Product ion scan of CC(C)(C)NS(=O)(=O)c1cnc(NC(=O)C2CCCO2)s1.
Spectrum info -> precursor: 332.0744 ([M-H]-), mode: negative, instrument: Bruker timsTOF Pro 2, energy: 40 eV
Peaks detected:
- 63.9631(8)
- 81.9758(2)
- 95.9792(28)
- 112.9810(6)
- 136.0438(100)
- 139.0515(4)
- 140.9762(13)
- 195.0241(58)
- 197.0394(5)
- 212.0273(10)
- 332.0751(3)
